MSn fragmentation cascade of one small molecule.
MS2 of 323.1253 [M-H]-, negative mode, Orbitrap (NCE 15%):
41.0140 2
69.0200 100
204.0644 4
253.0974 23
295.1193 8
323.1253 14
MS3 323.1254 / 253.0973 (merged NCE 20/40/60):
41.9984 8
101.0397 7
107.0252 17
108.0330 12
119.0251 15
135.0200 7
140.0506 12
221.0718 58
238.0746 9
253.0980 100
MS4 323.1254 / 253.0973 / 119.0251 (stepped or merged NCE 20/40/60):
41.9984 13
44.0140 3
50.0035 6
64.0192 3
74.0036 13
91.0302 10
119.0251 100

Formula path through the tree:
C16H15N6O2-, minus CH2N4 gives C15H13N2O2-, minus C9H10O gives C6H3N2O-
- Molecular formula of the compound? C16H16N6O2
- Deduced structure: COc1ncccc1NC(=O)C(Cc1ccccc1)n1cnnn1
